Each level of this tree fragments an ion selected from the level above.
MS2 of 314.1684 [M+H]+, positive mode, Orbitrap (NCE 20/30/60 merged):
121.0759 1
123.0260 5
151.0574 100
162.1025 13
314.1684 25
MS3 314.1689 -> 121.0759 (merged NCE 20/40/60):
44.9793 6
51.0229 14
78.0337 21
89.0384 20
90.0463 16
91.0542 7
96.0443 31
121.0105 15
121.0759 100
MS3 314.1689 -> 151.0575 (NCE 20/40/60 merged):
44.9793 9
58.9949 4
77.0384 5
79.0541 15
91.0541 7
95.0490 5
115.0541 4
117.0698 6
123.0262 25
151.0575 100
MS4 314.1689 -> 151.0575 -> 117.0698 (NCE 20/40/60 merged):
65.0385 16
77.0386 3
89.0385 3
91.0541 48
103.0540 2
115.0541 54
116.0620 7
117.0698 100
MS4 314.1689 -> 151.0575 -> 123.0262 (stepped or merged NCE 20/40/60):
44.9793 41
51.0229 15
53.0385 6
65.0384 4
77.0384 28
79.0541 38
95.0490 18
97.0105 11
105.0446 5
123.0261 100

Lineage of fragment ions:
C18H24N3S+ -(C11H15NS)-> C7H9N2+
C18H24N3S+ -(C9H13N3)-> C9H11S+ -(H2S)-> C9H9+
C18H24N3S+ -(C9H13N3)-> C9H11S+ -(C2H4)-> C7H7S+
Composition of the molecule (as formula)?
C18H23N3S
What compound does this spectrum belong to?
1-(PYRIDIN-2-YL)-4-[(4,5,6,7-TETRAHYDRO-1-BENZOTHIOPHEN-3-YL)METHYL]PIPERAZINE
SMILES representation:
c1ccc(N2CCN(Cc3csc4c3CCCC4)CC2)nc1
